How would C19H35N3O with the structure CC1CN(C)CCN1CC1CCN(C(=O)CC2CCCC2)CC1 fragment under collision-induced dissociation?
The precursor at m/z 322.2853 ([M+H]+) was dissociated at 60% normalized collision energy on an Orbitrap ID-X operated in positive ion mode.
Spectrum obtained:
[55.0540,7] C4H7+, [83.0851,10] C6H11+, [98.0960,100] C6H12N+
